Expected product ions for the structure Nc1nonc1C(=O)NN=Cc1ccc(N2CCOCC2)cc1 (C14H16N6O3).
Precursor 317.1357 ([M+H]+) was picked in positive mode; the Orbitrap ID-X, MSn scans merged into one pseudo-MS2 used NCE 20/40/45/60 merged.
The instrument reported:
317.1353	100 <C14H17N6O3+>
189.1022	57 <C11H13N2O+>
259.1188	31
131.0603	17 <C8H7N2+>
132.0681	15 <C8H8N2+>
89.0385	14 <C7H5+>
190.1100	14 <C11H14N2O+>
145.0760	10 <C9H9N2+>
91.0541	8 <C7H7+>
232.1081	7 <C12H14N3O2+>
104.0494	5 <C7H6N+>
117.0572	5 <C8H7N+>
162.0913	4 <C10H12NO+>
159.0916	4 <C10H11N2+>
176.1070	4
202.1099	4
